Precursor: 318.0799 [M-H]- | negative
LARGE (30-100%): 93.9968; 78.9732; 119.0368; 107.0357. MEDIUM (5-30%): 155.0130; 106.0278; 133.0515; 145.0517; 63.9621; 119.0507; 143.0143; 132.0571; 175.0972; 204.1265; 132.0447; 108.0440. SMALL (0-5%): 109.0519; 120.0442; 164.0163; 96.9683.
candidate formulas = C11H18ClN5O2S (+0.6 ppm), C11H15ClFN5O3 (+7.6 ppm), C13H16ClF2N3O2 (-8.6 ppm); 60 CHNOPSFCl formulas within 10 ppm
formula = C11H18ClN5O2S
smiles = CS(=O)(=O)NCC1CCCN(c2ncnc(N)c2Cl)C1
instrument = Bruker timsTOF Pro 2
collision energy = 60 eV
ccs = 172.1
